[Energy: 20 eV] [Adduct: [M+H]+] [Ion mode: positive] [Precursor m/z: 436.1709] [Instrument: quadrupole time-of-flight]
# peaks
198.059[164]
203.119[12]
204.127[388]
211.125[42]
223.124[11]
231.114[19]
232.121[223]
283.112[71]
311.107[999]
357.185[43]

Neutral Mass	435.1628
Precursor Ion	C21H27FN3O4S+
Fragments	311.107 C14H19N2O4S+, 232.121 C13H16N2O2+, 211.125 C11H16FN2O+
Formula	C21H26FN3O4S
Rdbe	10
Groups	amide, aniline nitrogen, sulfonamide, benzene ring, aryl fluoride
Smiles	CCN(CC(=O)NCc1ccc(F)cc1)C(=O)CN(c1ccccc1C)S(C)(=O)=O
